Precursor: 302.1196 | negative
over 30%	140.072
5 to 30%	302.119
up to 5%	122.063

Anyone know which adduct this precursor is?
[M-H]-
MolecularFormula:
C17H18FNO3
Which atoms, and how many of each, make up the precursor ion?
C17H17FNO3-
Substructures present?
carboxylic acid, amide, benzene ring, pyrrolidine, aryl fluoride
Propose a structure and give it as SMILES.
c12ccc(F)cc1CCC2C(=O)N1C2CCC1C(C(=O)O)C2
Instrument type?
Bruker timsTOF Pro 2
Collision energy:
20/40/60 eV combined
CCS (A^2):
181.2
